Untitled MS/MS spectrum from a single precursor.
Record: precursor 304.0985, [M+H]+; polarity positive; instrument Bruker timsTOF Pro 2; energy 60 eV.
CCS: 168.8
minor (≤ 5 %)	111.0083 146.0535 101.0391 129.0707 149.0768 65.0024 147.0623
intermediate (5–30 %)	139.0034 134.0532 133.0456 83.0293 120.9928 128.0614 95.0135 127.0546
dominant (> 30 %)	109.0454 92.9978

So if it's [M+H]+, the molecule itself is 304.0985 - 1.0073 = 303.0912 Da.
Accurate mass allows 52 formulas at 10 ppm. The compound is C16H14FNO4 (+1.8 ppm, 10 rings plus double bonds).
Which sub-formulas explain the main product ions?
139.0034 C6H3O4+, loss of C10H12FN
134.0532 C9H7F+, loss of C7H8NO4
133.0456 C9H6F+, loss of C7H9NO4
128.0614 C10H8+, loss of C6H7FNO4
109.0454 C7H6F+, loss of C9H9NO4; fluorobenzyl
Q: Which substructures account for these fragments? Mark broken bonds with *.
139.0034 *C(=O)c1cc(C(=O)O)co1
134.0532 *C1(c2ccccc2F)CC1
133.0456 *C1(c2ccccc2F)CC1
128.0614 *CC1(c2ccccc2*)CC1
The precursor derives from 5-({[1-(2-fluorophenyl)cyclopropyl]methyl}carbamoyl)furan-3-carboxylic acid (C16H14FNO4), SMILES O=C(O)c1coc(C(=O)NCC2(c3ccccc3F)CC2)c1.
